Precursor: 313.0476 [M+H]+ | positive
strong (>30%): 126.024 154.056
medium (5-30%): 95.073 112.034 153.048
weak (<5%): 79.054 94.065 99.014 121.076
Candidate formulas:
C13H13FN2O2S2 (+0.2 ppm), C13H13O7P (+1.4 ppm), C12H13Cl2F3N2 (-1.5 ppm), C10H17ClF4S2 (+2.2 ppm), C14H9N4O3P (-2.9 ppm); 46 CHNOPSFCl formulas within 5 ppm
Assigned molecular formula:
C13H13FN2O2S2
Proposed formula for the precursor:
C13H14FN2O2S2+
Which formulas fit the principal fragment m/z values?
154.056 C7H10N2S+, 153.048 C7H9N2S+, 126.024 C5H6N2S+
Translate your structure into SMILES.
O=S(=O)(Nc1nc2c(s1)CCCC2)c1ccc(F)cc1
Instrument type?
Orbitrap ID-X
Which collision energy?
NCE 60
